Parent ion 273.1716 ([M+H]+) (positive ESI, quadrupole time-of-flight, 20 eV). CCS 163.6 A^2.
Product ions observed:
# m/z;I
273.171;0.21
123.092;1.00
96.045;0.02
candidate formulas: C7H22ClFN8 (+1.2 ppm), C15H20N4O (+2.2 ppm), C15H28S2 (+4.0 ppm), C10H20F4N4 (+7.0 ppm); 10 CHNOPSFCl formulas within 10 ppm
formula: C15H20N4O
fragments: 123.092 C7H11N2+
smiles: CCN(C(=O)C(C)n1nc(C)cc1C)c1ccncc1
